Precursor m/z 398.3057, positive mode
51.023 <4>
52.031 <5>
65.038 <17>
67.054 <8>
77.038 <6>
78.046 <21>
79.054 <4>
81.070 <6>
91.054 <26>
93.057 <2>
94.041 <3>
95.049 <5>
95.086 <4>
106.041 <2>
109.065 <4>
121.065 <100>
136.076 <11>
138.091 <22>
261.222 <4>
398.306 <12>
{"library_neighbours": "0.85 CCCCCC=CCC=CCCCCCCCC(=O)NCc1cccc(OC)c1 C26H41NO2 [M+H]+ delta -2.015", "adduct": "[M+H]+", "candidate_formulas": "C17H41FN5O2P (+0.6 ppm), C19H39N7S (-0.9 ppm), C26H39NO2 (+0.9 ppm), C20H41F2NO4 (-4.9 ppm); 12 CHNOPSFCl formulas within 5 ppm", "formula": "C26H39NO2", "precursor_ion": "C26H40NO2+", "fragments": "138.091 C8H12NO+; 121.065 C8H9O+; 91.054 C7H7+", "rdbe": "8", "np_class": "Fatty acids; Fatty amides; N-acyl amines", "smiles": "CCC=CCC=CCC=CCCCCCCCC(=O)NCc1cccc(OC)c1", "name": "FZ9FWW7N2Q", "instrument": "Orbitrap ID-X, MSn scans merged into one pseudo-MS2", "collision_energy": "NCE 15/20/40/60 merged"}
